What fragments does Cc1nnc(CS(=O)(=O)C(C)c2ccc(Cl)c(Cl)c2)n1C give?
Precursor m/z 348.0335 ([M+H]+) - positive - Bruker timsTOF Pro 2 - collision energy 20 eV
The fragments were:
high, > 30 %: m/z 111.079, 112.087 [C5H10N3+], 183.012
mid, 5–30 %: m/z 176.050, 248.096, 284.073, 348.033 [C13H16Cl2N3O2S+]
low, ≤ 5 %: m/z 172.992 [C8H7Cl2+], 283.064
Ion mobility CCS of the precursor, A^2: 170.1
